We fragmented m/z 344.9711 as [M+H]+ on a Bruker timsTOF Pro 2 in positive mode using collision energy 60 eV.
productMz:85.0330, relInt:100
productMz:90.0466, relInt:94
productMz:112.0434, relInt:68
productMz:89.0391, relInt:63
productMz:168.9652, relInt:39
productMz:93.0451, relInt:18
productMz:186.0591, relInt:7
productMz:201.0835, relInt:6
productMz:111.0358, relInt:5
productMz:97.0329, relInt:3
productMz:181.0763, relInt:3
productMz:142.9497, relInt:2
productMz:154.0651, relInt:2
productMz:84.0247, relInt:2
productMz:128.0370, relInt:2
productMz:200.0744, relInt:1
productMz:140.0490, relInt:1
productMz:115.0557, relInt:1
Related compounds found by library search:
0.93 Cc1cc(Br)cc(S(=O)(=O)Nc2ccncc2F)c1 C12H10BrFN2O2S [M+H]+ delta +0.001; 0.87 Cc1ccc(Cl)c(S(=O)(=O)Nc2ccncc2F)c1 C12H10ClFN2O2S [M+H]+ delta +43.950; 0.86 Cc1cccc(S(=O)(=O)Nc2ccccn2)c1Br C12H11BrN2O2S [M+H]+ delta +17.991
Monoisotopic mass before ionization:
343.9630
So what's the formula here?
C12H10BrFN2O2S
Top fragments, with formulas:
168.9652 C7H6Br+; 111.0358 C5H4FN2+; 93.0451 C5H5N2+; 90.0466 C7H6+; 89.0391 C7H5+
How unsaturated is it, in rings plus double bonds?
8
Propose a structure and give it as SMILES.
Cc1ccc(Br)c(S(=O)(=O)Nc2ccncc2F)c1
